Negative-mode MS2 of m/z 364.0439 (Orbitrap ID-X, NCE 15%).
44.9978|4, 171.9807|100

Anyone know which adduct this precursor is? [M+HCOO]-
Neutral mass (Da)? 319.0459
Which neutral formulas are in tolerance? C12H14ClNO7 (-0.6 ppm), C9H16F2NO5PS (+0.7 ppm), C12H7F2N7S (+1.7 ppm), C11H9ClF3N5O (+2.9 ppm), C9H15ClFNO8 (-4.2 ppm); 40 CHNOPSFCl formulas within 5 ppm
Formula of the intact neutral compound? C12H14ClNO7
Structure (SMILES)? CC1OC(Oc2ccc([N+](=O)[O-])cc2Cl)C(O)C(O)C1O
